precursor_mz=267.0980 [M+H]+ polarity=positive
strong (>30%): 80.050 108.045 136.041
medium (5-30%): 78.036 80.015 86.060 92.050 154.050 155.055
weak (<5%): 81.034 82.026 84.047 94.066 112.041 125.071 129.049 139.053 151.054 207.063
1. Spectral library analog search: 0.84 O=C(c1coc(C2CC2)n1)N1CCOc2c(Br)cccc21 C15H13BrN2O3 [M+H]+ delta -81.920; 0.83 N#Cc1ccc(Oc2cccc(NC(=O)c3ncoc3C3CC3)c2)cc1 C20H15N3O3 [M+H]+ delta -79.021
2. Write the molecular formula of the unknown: C12H14N2O5
3. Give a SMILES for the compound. O=C(O)C1COCCN1C(=O)c1coc(C2CC2)n1
4. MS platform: Bruker timsTOF Pro 2
5. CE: 60 eV
6. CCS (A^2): 158.0
